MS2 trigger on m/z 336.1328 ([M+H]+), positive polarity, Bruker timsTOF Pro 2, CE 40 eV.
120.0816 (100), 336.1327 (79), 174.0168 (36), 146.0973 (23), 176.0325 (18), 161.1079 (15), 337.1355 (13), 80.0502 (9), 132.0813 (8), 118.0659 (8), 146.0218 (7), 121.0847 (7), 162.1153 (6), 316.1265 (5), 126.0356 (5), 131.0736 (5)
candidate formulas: C17H16F3N3O (+2.9 ppm), C7H14F5N9O (+4.1 ppm), C14H23ClFN3OS (+6.2 ppm), C14H25NO4S2 (+9.0 ppm); 58 CHNOPSFCl formulas within 10 ppm
formula: C17H16F3N3O
fragments: 176.0325 C7H5F3NO+, 174.0168 C7H3F3NO+, 162.1153 C10H14N2+, 146.0218 C6H3F3N+, 132.0813 C9H10N+
smiles: n1ccc(C2CCN(C(=O)c3cnccc3C(F)(F)F)CC2)cc1
name: 3-[4-(pyridin-4-yl)piperidine-1-carbonyl]-4-(trifluoromethyl)pyridine
